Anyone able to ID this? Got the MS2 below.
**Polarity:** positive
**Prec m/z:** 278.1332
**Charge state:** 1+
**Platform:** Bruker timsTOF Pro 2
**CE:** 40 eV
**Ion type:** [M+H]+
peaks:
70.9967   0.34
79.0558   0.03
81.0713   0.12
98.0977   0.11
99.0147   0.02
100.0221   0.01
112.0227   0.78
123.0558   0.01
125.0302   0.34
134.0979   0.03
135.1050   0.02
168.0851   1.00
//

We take [M+H]+, so the intact neutral weighs 278.1332 - 1.0073 = 277.1259 Da.
Within 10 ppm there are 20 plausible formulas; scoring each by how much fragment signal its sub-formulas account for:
C11H20FN3O2S -0.4 ppm, 100%
C14H19N3OS +3.8 ppm, 100%
C7H16FN9S +9.3 ppm, 100%
Coverage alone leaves C14H19N3OS and C7H16FN9S tied. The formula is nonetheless C14H19N3OS (+3.8 ppm, RDBE 7).
Identify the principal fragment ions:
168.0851 C9H14NS+, loss of C5H6N2O
125.0302 C6H7NS+, loss of C8H13N2O
112.0227 C5H6NS+, loss of C9H14N2O
Hence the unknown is Cc1ccc(=O)n(Cc2csc(CCC(C)C)n2)n1, corresponding to C14H19N3OS.
